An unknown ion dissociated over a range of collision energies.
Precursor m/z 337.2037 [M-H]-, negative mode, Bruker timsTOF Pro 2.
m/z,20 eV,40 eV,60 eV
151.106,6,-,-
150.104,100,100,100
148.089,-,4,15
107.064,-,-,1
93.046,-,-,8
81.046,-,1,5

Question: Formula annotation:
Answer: C20H26N4O
Question: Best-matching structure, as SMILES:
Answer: O=C(NC(c1ccccc1)C1CCC1)N1CCCC(c2ncc[nH]2)C1
